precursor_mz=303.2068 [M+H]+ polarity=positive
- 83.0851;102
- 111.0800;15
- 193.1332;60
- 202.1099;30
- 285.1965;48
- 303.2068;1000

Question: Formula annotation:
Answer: C18H26N2O2
Question: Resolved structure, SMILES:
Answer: c1(NC(=O)C2CCCCC2)cc(C)ccc1N1CCOCC1
Question: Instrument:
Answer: Orbitrap ID-X
Question: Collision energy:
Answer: NCE 20%
